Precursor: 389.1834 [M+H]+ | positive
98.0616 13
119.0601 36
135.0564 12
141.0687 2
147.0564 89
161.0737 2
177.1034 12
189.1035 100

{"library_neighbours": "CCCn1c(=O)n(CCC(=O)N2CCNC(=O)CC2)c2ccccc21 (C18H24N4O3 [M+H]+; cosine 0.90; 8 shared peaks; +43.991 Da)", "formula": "C19H24N4O5", "fragments": "189.1035 C11H13N2O+; 177.1034 C10H13N2O+; 147.0564 C8H7N2O+; 135.0564 C7H7N2O+; 119.0601 C7H7N2+; 98.0616 C5H8NO+", "smiles": "CCCn1c(=O)n(CCC(=O)N2CCNC(=O)C2CC(=O)O)c2ccccc21", "instrument": "Bruker timsTOF Pro 2", "collision_energy": "60 eV", "ccs": "192.1"}
